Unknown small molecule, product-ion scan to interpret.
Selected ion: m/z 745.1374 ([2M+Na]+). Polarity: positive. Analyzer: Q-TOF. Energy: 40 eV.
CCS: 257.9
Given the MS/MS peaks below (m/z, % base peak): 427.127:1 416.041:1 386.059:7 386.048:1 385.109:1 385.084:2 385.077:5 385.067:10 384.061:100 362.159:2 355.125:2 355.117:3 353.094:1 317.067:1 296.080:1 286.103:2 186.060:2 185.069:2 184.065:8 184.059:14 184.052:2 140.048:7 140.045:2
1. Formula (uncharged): C16H15N3O5S
2. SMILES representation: Cc1ccc(S(=O)(=O)N2c3ccccc3CC2C(N)=O)cc1[N+](=O)[O-]
3. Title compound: (2S)-1-(4-methyl-3-nitrobenzenesulfonyl)-2,3-dihydro-1H-indole-2-carboxamide
